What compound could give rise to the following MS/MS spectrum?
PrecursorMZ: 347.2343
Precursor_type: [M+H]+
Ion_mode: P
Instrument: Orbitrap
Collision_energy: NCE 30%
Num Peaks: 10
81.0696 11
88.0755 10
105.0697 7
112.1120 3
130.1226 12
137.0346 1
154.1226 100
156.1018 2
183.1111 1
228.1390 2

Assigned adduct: [M+H]+. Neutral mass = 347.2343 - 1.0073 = 346.2270 Da.
8 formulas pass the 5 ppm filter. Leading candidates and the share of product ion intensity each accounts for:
C17H31FN2O4 +0.7 ppm, 94%
C13H30N8OS +2.0 ppm, 97%
C18H27FN6 -3.2 ppm, 14%
C20H30N2O3 +4.0 ppm, 98%
Highest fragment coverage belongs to C20H30N2O3, which deviates by +4.0 ppm and has RDBE 7.
Product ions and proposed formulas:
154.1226 C9H16NO+, loss of C11H15NO2
105.0697 C8H9+, loss of C12H22N2O3
88.0755 C4H10NO+, loss of C16H21NO2
81.0696 C6H9+, loss of C14H22N2O3
Q: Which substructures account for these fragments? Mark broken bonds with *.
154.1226 *C1(N2CCOCC2)CCCC1
105.0697 *Cc1cccc(C*)c1
88.0755 *N1CCOCC1
81.0696 *CC1(*)CCCC1
Output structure C1CCCC1(CC(=O)NCc1cccc(COC)c1)N1CCOCC1, formula C20H30N2O3.
